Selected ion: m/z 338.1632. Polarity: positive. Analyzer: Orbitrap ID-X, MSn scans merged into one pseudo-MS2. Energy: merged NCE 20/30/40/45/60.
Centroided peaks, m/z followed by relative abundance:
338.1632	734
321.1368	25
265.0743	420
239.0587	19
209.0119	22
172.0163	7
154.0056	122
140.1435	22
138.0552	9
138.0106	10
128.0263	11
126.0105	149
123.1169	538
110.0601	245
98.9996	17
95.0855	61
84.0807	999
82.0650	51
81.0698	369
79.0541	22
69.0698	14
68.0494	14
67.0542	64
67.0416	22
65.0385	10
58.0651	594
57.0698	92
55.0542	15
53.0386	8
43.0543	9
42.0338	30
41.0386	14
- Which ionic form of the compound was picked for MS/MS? [M+H]+
- Monoisotopic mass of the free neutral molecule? 337.1557
- Formulas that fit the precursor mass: C14H27NO6S (0.0 ppm), C17H24ClN3O2 (+0.6 ppm), C15H20FN5O3 (+2.7 ppm), C13H22F3N5S (+3.3 ppm), C15H28FNO2S2 (+4.1 ppm); 18 CHNOPSFCl formulas within 5 ppm
- Best-fit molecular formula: C17H24ClN3O2
- Ring/double-bond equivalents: 7
- Assign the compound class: Amino acids, peptides, and analogues
- Best-matching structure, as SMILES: CC1(C)CC(NC(=O)C(=O)Nc2ccc(Cl)cc2)CC(C)(C)N1
